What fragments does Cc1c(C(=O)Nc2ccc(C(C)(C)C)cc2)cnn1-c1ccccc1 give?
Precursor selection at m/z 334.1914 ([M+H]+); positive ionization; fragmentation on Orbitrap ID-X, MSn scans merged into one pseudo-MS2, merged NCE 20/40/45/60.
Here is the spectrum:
185.0709 100 C11H9N2O+
334.1914 69 C21H24N3O+
159.0915 28 C10H11N2+
130.0651 23 C9H8N+
95.0491 20
278.1291 18 C17H16N3O+
89.0385 16
116.0494 16
118.0650 13
51.0229 9
63.0228 9
77.0385 8 C6H5+
